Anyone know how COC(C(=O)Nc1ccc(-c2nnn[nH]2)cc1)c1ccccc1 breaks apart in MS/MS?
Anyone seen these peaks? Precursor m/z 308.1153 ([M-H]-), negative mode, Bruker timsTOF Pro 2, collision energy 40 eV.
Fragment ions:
# m/z,intensité %
76.020,55.9
89.027,4.6
90.035,3.4
102.036,9.7
103.042,16.1
104.050,22.4
117.034,67.3
132.047,8.3
142.029,5.4
148.041,15.0
164.072,2.3
177.070,3.4
178.074,3.6
190.067,6.3
192.082,27.9
192.087,5.0
193.066,10.0
220.078,100.0
236.070,4.5
252.102,5.7
